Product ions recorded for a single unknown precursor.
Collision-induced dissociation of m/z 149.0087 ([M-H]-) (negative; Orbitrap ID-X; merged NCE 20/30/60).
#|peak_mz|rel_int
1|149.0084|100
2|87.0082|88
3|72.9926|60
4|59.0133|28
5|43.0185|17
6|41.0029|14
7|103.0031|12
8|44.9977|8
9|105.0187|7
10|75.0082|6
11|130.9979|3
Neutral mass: 150.0164
Any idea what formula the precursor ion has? C4H5O6-
What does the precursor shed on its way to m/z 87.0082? CH2O3
Which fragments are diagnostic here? 59.0133 = acetate or sugar cross-ring ion
Predicted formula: C4H6O6
RDBE: 2
What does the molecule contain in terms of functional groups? carboxylic acid, alcohol
Give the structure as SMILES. OC(=O)C(O)C(O)C(=O)O
State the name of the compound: Tartaric acid
